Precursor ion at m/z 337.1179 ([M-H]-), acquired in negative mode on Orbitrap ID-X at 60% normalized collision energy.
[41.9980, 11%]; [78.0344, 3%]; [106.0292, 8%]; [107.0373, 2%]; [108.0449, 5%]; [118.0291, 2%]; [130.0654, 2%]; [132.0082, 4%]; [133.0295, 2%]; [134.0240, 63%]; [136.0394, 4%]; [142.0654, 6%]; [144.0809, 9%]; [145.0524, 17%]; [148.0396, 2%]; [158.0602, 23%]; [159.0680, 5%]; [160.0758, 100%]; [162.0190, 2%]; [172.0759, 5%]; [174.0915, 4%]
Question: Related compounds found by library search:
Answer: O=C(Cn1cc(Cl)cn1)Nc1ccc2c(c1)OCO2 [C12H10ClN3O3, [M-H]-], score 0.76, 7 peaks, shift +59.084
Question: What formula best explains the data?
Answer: C19H18N2O4
Question: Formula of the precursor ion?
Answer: C19H17N2O4-
Question: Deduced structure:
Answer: CC1(C)C(=O)N(CC(=O)Nc2ccc3c(c2)OCO3)c2ccccc21
Question: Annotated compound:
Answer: N-(2H-1,3-BENZODIOXOL-5-YL)-2-(3,3-DIMETHYL-2-OXO-2,3-DIHYDRO-1H-INDOL-1-YL)ACETAMIDE
